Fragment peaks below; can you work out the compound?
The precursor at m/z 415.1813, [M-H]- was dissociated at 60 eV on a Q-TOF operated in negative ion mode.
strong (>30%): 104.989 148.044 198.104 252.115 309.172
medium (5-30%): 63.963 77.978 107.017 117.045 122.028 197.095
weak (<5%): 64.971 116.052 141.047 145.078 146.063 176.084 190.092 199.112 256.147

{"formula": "C21H28N4O3S", "smiles": "CCCS(=O)(=O)N1CCCC(C(=O)Nc2c3c(nn2-c2ccccc2)CCC3)C1"}
